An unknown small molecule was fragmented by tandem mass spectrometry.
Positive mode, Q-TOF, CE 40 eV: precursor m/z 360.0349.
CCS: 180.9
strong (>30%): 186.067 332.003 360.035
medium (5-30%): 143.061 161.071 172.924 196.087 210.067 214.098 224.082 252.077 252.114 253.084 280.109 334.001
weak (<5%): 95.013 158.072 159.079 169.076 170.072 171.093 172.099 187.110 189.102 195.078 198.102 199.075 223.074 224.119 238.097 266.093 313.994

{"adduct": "[M+H]+", "formula": "C16H14BrN3O2", "smiles": "CCn1ccnc1-c1cccc(NC(=O)c2ccc(Br)o2)c1"}
